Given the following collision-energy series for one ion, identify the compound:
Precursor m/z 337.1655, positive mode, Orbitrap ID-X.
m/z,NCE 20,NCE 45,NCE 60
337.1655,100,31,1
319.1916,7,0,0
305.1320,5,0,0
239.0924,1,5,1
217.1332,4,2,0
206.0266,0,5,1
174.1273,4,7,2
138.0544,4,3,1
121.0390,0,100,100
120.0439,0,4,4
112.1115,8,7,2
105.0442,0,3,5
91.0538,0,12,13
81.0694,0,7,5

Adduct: [M+H]+
Formula: C19H20N4O2
Smiles: CC(C)CCC(=O)Nc1ccccc1-c1nc(-c2ccncc2)no1
